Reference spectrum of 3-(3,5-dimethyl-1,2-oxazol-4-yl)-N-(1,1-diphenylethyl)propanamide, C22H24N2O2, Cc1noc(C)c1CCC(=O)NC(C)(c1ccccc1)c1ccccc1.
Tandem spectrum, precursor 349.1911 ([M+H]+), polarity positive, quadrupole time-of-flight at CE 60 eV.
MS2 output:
strong	103.0551 [C8H7+], 165.0706 [C13H9+], 166.0782 [C13H10+]
medium	77.0396 [C6H5+], 141.0706, 153.0705, 178.0786 [C14H10+], 179.0861 [C14H11+], 181.1024 [C14H13+]
weak	110.0610 [C6H8NO+], 152.0635
Ion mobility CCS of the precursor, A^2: 183.4
